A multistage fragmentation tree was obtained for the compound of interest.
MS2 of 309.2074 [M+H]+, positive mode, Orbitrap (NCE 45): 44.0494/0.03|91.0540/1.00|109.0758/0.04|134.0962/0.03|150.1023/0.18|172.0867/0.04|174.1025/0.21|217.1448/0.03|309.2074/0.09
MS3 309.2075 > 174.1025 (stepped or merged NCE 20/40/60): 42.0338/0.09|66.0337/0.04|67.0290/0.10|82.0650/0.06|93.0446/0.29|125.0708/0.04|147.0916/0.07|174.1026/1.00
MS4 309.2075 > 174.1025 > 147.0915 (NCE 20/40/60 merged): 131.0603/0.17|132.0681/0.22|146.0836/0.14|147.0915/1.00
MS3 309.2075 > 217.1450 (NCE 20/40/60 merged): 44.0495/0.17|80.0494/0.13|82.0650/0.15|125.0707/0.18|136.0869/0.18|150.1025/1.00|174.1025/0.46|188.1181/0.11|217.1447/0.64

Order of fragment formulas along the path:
C19H25N4+ -(C9H13N)-> C10H12N3+ -(CHN)-> C9H11N2+
C19H25N4+ -(C7H8)-> C12H17N4+
What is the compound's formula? C19H24N4
Give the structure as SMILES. Cc1cc(C)nc(N2CC3CN(Cc4ccccc4)CC3C2)n1
